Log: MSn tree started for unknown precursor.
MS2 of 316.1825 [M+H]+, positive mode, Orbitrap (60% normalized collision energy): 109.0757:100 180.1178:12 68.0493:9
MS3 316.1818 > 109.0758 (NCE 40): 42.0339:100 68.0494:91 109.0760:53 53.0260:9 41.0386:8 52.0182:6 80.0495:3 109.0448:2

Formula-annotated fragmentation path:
C18H23FN3O+ -(C12H14FNO)-> C6H9N2+
What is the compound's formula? C18H22FN3O
Enter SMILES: Cc1n[nH]c(C)c1CC(=O)N1CCC(c2ccccc2F)CC1
